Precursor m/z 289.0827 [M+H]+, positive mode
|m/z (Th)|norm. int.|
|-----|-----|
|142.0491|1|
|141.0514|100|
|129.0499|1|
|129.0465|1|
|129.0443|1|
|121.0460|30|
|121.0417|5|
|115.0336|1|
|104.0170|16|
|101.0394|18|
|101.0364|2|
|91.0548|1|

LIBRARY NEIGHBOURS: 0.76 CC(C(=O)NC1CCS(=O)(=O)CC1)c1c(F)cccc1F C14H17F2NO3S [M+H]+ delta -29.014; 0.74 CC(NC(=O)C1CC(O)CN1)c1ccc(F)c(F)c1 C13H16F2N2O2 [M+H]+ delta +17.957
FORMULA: C12H14F2N2O2S
SMILES: CC(NC(=O)CSCC(N)=O)c1ccc(F)cc1F
INSTRUMENT: Bruker timsTOF Pro 2
COLLISION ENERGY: 40 eV
CCS: 164.1
